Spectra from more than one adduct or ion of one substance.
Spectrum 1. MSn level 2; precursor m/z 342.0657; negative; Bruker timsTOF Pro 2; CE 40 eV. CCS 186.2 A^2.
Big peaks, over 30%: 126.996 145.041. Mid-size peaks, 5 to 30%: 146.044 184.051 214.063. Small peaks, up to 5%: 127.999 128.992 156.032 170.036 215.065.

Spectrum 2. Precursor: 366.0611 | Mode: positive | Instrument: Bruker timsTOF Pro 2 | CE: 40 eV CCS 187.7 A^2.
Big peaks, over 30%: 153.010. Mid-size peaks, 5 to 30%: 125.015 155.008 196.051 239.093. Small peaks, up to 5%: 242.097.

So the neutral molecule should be 343.0730 from 342.0657 as [M-H]-, 343.0719 from 366.0611 as [M+Na]+.
1. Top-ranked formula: C17H14ClN3O3
2. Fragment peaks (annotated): from the [M+Na]+ precursor, 196.051 C11H6N3O+, 153.010 C8H6ClO+, 125.015 C7H6Cl+
3. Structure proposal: O=C(NCCOc1ccc(Cl)cc1)c1n[nH]c(=O)c2ccccc12
